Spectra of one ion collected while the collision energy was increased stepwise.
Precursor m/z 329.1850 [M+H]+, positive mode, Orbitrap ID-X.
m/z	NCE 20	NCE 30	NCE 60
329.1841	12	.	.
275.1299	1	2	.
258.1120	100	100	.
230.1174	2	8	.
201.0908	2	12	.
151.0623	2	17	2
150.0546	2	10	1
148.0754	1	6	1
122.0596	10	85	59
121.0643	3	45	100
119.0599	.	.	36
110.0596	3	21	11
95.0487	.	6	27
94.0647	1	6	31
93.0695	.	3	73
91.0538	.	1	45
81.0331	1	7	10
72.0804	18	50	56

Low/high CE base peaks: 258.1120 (C15H16NO3+) / 121.0643 (C8H9O+).
fragments	258.1120 C15H16NO3+; 151.0623 C8H9NO2+; 122.0596 C7H8NO+; 121.0643 C8H9O+; 119.0599 C7H7N2+; 110.0596 C6H8NO+; 95.0487 C6H7O+; 94.0647 C6H8N+
formula	C19H24N2O3
smiles	c1cc(OCC(=O)NCC(c2ccco2)N2CCCC2)ccc1C
